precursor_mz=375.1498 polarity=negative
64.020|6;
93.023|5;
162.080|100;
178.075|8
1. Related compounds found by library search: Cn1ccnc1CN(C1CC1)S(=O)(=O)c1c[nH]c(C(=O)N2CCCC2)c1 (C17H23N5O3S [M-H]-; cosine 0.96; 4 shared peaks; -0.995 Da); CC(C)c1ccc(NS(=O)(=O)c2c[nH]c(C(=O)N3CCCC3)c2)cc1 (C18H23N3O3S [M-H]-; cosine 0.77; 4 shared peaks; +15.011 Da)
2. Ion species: [M-H]-
3. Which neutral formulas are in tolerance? C18H24N4O3S (+0.4 ppm), C12H26F2N4O5S (-5.6 ppm), C17H26ClF5O (-5.7 ppm), C13H22F2N8OS (-9.2 ppm); 100 CHNOPSFCl formulas within 10 ppm
4. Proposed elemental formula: C18H24N4O3S
5. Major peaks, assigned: 162.080 C9H10N2O-, 64.020 C4H2N-
6. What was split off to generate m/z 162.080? C9H13N2O2S
7. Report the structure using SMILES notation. CC(C)N(Cc1ccccn1)S(=O)(=O)c1c[nH]c(C(=O)N2CCCC2)c1
8. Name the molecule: N-(propan-2-yl)-N-[(pyridin-2-yl)methyl]-5-(pyrrolidine-1-carbonyl)-1H-pyrrole-3-sulfonamide
9. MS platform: Bruker timsTOF Pro 2
10. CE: 60 eV
11. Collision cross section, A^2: 192.8
